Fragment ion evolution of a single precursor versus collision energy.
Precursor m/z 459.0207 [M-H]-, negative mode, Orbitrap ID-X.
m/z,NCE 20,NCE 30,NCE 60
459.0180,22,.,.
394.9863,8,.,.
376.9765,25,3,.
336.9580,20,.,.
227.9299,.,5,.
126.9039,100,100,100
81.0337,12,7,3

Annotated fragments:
376.9765 C15H10IN2O2-; 336.9580 C13H8INO2-; 126.9039 I-; 81.0337 C5H5O-
Provide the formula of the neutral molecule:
C20H17IN2O3
Suggested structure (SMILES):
COc1ccc(N2C(=O)c3cc(I)ccc3NC2c2ccc(C)o2)cc1
